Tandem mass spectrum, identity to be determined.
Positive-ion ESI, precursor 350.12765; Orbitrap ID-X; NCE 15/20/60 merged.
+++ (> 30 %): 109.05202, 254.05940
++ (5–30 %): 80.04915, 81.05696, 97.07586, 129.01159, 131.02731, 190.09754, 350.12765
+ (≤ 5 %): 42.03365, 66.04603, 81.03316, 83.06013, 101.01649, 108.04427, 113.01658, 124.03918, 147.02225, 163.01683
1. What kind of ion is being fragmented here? [M+H]+
2. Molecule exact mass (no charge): 349.1209
3. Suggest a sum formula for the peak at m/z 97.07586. C5H9N2+
4. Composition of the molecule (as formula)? C15H19N5O3S
5. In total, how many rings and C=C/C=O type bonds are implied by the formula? 9
6. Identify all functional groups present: sulfonamide; furan; imidazole; pyrazole
7. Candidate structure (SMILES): Cc1cc(C)n(C(CNS(=O)(=O)c2cn(C)cn2)c2ccco2)n1
